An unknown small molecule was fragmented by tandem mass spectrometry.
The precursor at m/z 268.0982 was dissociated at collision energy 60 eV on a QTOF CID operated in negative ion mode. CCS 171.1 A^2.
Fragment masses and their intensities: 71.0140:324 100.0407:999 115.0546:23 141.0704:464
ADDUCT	[M-H]-
NEUTRAL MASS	269.1052
FRAGMENTS	141.0704 C11H9-, 100.0407 C4H6NO2-, 71.0140 C3H3O2-
FORMULA	C16H15NO3
SMILES	O=C(O)C1CN(C(=O)Cc2cccc3ccccc23)C1
